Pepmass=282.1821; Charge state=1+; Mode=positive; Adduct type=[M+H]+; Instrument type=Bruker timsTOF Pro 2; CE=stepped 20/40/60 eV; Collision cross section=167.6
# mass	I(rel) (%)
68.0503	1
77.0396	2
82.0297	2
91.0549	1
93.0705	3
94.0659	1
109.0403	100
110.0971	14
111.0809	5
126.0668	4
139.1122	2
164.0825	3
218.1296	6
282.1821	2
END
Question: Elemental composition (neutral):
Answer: C14H23N3O3
Question: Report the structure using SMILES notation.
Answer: CCOC1CC(O)(CNC(=O)c2cnn(C)c2)C1(C)C
